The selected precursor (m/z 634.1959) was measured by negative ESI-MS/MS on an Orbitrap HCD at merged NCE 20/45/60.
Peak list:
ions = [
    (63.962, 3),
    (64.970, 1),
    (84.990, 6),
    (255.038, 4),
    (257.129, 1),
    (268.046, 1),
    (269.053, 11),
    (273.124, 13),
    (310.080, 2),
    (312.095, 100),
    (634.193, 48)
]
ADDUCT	[M-H]-
NEUTRAL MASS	635.2025
PRECURSOR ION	C29H31F3N5O6S-
FRAGMENTS	84.990 CF3O-; 63.962 O2S-
FORMULA	C29H32F3N5O6S
RDBE	15
GROUPS	lactam; imide; sulfonamide; urea; benzene ring; piperidine; trifluoromethyl
SMILES	c1cc(OC(F)(F)F)ccc1C1=NC2(CCN(S(=O)(=O)CCc3c(C)cc(N4C(=O)NC(=O)C4(C)C)cc3C)CC2)C(=O)N1
